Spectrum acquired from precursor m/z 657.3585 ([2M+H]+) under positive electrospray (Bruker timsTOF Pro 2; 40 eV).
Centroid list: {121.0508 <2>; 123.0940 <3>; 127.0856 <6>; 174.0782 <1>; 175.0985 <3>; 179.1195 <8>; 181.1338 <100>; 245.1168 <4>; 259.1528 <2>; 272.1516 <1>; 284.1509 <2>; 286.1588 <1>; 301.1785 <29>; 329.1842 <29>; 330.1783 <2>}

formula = C15H20N8O
smiles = COCCn1ccnc1C1N(c2nccn3nnnc23)CC1(C)C
name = 2-(3,3-dimethyl-1-{[1,2,3,4]tetrazolo[1,5-a]pyrazin-8-yl}azetidin-2-yl)-1-(2-methoxyethyl)-1H-imidazole
